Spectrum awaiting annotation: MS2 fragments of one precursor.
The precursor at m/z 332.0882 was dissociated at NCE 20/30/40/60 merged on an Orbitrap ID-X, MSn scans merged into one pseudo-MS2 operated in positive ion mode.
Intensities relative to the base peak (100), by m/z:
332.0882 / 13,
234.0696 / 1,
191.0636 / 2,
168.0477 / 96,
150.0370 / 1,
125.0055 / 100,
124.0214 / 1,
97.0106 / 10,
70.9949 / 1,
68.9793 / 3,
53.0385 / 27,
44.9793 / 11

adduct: [M+H]+
precursor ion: C16H18N3OS2+
fragments: 168.0477 C8H10NOS+, 125.0055 C6H5OS+, 97.0106 C5H5S+
formula: C16H17N3OS2
smiles: Cc1csc(C(=O)NCCn2nc(-c3cccs3)cc2C)c1
